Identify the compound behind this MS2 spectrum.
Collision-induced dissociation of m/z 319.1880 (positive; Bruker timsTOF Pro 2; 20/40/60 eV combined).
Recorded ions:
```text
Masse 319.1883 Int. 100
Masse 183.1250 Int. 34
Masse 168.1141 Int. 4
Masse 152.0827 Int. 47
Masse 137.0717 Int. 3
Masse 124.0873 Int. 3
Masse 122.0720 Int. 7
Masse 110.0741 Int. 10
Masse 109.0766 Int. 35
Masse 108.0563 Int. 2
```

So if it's [M+H]+, the molecule itself is 319.1880 - 1.0073 = 318.1807 Da.
24 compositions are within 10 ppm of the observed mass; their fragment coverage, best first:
C15H22N6O2 +0.9 ppm, 100%
C12H23FN6O3 -2.7 ppm, 100%
C13H27N4O3P -4.3 ppm, 100%
Tie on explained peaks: C15H22N6O2 vs C12H23FN6O3. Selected C15H22N6O2 at +0.9 ppm, RDBE 8.
Annotated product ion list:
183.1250 C8H15N4O+, loss of C7H8N2O
168.1141 C8H14N3O+, loss of C7H9N3O
152.0827 C7H10N3O+, loss of C8H13N3O
122.0720 C6H8N3+, loss of C9H15N3O2
109.0766 C6H9N2+, loss of C9H14N4O2
Cleaved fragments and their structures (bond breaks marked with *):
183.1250 *N(C)CC1OCCC1c1ncn[nH]1
168.1141 *N(C)C(=O)Cc1cnn(C)c1C
152.0827 *CC1OCCC1c1ncn[nH]1
109.0766 *Cc1cnn(C)c1C
Final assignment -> 2-(1,5-dimethyl-1H-pyrazol-4-yl)-N-methyl-N-{[(2S,3S)-3-(1H-1,2,4-triazol-5-yl)oxolan-2-yl]methyl}acetamide, C15H22N6O2, C1(c2ncn[nH]2)CCOC1CN(C)C(=O)Cc1cnn(C)c1C
